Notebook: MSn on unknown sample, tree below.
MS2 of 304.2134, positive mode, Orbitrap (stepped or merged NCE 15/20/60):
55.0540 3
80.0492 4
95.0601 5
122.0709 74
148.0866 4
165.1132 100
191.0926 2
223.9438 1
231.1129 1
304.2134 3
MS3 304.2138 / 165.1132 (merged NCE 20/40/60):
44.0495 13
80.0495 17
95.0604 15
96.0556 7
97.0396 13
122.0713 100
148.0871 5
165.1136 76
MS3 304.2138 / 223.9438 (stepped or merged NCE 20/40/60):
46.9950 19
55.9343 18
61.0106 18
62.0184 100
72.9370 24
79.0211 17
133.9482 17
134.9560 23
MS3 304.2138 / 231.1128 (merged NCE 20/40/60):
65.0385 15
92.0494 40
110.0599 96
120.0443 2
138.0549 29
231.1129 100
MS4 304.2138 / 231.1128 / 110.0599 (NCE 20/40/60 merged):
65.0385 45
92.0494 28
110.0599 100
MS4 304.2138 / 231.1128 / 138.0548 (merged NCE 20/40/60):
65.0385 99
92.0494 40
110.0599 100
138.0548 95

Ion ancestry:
C16H26N5O+, minus C8H13NO gives C8H13N4+
C16H26N5O+, minus C5H13 gives C11H13N5O+, minus C5H5N4 gives C6H8NO+
adduct: [M+H]+
formula: C16H25N5O
smiles: C1CN(c2ncccn2)CCN1C(=O)NC1CCC(C)(C)C1
